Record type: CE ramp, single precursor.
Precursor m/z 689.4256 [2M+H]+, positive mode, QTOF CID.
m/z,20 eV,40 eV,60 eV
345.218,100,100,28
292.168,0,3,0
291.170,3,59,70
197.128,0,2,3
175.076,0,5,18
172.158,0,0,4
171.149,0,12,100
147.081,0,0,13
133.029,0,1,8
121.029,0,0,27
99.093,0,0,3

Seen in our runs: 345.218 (C20H29N2O3+) tops the low-energy scan, 171.149 (C9H19N2O+) tops the high-energy scan.
1. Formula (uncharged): C20H28N2O3
2. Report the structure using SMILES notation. O=C(c1ccccc1OCC1CC1)N1CCN(C2CCOCC2)CC1
